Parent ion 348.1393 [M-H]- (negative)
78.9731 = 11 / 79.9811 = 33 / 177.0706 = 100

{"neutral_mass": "349.1460", "candidate_formulas": "C9H25ClFN7O2S (+0.8 ppm), C17H23N3O3S (+1.6 ppm), C17H26ClF2NS (+6.6 ppm); 62 CHNOPSFCl formulas within 10 ppm", "formula": "C17H23N3O3S", "name": "N-(1-phenylbut-3-yn-1-yl)-4-(sulfamoylmethyl)piperidine-1-carboxamide", "smiles": "C#CCC(NC(=O)N1CCC(CS(N)(=O)=O)CC1)c1ccccc1", "instrument": "Bruker timsTOF Pro 2", "collision_energy": "40 eV", "ccs": "190.0"}
